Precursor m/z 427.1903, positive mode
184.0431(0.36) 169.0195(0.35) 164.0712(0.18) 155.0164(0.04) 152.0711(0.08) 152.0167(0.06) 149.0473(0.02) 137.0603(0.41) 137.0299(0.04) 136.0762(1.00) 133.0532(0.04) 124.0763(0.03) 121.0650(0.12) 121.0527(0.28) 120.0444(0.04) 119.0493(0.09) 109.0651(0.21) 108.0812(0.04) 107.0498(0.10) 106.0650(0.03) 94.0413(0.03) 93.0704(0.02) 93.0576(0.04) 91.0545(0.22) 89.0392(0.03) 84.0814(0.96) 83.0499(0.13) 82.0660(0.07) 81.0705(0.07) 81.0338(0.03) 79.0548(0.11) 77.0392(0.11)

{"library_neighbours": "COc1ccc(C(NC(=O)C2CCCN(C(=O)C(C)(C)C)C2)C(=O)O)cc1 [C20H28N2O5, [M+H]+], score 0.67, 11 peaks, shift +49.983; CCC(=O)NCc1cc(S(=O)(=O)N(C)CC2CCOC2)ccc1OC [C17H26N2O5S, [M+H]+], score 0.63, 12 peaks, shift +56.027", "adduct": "[M+H]+", "candidate_formulas": "C20H30N2O6S (+1.3 ppm), C29H27FS (+3.0 ppm), C15H31ClF4N4OS (-3.0 ppm), C12H25F2N10O3P (+3.2 ppm), C26H25F3O2 (+5.5 ppm); 150 CHNOPSFCl formulas within 10 ppm", "formula": "C20H30N2O6S", "fragments": "184.0431 C8H10NO2S+; 169.0195 C7H7NO2S+; 137.0603 C8H9O2+; 136.0762 C8H10NO+; 121.0527 C7H7NO+; 109.0651 C7H9O+; 91.0545 C7H7+; 84.0814 C5H10N+", "diagnostic_ions": "91.0545 = benzyl/tropylium, 77.0392 = phenyl", "groups": "amide; methoxy; sulfonamide; benzene ring; morpholine", "smiles": "CCC(=O)NCc1cc(S(=O)(=O)N2CC(C)(C)OC3(CCOC3)C2)ccc1OC", "name": "N-{[5-({7,7-dimethyl-2,6-dioxa-9-azaspiro[4.5]decan-9-yl}sulfonyl)-2-methoxyphenyl]methyl}propanamide", "instrument": "Bruker timsTOF Pro 2", "collision_energy": "60 eV", "ccs": "193.0"}
